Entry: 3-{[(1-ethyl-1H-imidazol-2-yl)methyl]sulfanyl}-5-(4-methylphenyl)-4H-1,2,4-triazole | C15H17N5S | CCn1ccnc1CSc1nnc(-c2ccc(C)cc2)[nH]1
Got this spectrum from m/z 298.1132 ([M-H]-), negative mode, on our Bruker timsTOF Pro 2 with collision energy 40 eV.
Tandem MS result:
minor, <5% | 160.0224
intermediate, 5-30% | 116.0504
dominant, >30% | 161.0304 189.0372 [C9H7N3S-]
CCS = 174.5
